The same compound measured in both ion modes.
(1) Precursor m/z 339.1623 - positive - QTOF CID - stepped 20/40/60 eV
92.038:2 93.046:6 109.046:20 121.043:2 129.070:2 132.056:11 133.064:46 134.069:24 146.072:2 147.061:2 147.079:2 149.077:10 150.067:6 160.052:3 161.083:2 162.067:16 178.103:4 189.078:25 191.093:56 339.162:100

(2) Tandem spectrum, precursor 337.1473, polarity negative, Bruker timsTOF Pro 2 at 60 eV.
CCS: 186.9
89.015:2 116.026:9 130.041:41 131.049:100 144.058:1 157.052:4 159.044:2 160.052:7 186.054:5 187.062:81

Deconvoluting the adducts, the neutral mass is 338.1550 from 339.1623 as [M+H]+; 338.1546 from 337.1473 as [M-H]-.
What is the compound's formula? C19H19FN4O. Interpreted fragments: from the [M-H]- precursor, 187.062 C9H7N4O-; 160.052 C8H6N3O-; 157.052 C8H5N4-; 130.041 C7H4N3-. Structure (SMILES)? Cc1nc2cc(C(=O)N(C)C(c3ccc(F)cc3)C3CC3)cnc2[nH]1. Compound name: N-[cyclopropyl(4-fluorophenyl)methyl]-N,2-dimethyl-3H-imidazo[4,5-b]pyridine-6-carboxamide.
